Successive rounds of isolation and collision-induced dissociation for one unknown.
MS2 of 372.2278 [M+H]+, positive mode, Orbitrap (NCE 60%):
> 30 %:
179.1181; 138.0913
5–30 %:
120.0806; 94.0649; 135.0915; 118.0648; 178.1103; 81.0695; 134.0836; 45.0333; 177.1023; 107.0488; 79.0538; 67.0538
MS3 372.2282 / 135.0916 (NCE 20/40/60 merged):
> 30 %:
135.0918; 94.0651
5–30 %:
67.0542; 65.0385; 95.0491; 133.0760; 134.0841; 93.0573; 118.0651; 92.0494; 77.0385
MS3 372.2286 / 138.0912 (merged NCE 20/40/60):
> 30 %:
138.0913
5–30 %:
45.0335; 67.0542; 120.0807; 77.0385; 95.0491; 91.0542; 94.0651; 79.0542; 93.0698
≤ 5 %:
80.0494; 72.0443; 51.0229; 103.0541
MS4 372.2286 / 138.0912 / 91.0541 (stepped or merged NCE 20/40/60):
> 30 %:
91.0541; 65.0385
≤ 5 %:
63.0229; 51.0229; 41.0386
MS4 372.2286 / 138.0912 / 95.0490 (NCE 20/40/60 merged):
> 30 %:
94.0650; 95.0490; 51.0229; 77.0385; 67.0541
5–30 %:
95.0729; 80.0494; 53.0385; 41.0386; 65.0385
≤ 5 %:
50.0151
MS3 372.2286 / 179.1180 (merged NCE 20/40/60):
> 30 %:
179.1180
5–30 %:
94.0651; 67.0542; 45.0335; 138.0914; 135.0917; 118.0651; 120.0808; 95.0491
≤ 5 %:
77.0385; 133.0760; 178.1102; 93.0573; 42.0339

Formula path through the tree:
C21H30N3O3+, minus C13H19NO3 gives C8H11N2+
C21H30N3O3+, minus C13H18N2O2 gives C8H12NO+, minus CH5NO gives C7H7+
C21H30N3O3+, minus C13H18N2O2 gives C8H12NO+, minus C2H5N gives C6H7O+
C21H30N3O3+, minus C11H15NO2 gives C10H15N2O+
- Formula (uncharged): C21H29N3O3
- Please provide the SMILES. Cc1nc2c(n1CCO)CCC(NC(=O)Cc1cccc(OC(C)C)c1)C2
